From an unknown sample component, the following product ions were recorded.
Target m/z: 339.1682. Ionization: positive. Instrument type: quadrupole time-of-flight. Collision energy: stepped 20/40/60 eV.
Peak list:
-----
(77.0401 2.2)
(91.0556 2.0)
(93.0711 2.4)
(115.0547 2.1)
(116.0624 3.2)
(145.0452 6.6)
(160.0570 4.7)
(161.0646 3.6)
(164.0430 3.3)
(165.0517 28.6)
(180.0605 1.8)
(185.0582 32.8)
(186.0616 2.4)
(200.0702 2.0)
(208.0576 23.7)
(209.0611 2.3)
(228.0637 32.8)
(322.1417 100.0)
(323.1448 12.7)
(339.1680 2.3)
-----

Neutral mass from [M+H]+: 339.1682 - 1.0073 = 338.1609 Da.
Considering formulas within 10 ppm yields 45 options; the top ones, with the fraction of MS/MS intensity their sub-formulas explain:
C18H21F3N2O +1.0 ppm, 94%
C12H23FN4O6 +2.2 ppm, 87%
C15H28ClFN2OS +4.2 ppm, 87%
Most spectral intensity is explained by C18H21F3N2O; it sits at +1.0 ppm with RDBE 8.
Going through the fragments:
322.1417 C18H19F3NO+, loss of ammonia (H3N)
228.0637 C11H9F3NO+, loss of C7H13N
208.0576 C11H8F2NO+, loss of C7H14FN
185.0582 C10H8F3+, loss of C8H14N2O
145.0452 C10H6F+, loss of C8H16F2N2O
Bond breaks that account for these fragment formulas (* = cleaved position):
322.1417 *C1CC2CC(C(=O)N3CCc4c(cccc4C(F)(F)F)C3)CC12
228.0637 *C(=O)N1CCc2c(cccc2C(F)(F)F)C1
185.0582 *CCc1c(C*)cccc1C(F)(F)F
ID: C1Cc2c(cccc2C(F)(F)F)CN1C(=O)C1CC2CC(N)C2C1  FORMULA: C18H21F3N2O
